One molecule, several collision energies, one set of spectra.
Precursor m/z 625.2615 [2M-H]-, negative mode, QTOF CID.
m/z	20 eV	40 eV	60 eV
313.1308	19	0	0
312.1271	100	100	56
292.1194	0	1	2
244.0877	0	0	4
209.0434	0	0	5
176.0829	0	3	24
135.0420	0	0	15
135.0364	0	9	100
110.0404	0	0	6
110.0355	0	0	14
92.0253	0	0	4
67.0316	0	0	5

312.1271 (C16H15FN5O-) dominates at low energy and 135.0364 (C7H4FN2-) at high energy.
1. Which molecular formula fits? C16H16FN5O
2. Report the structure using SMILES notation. C1CCN(c2ccc(C#N)cc2F)CC1NC(=O)c1cc[nH]n1
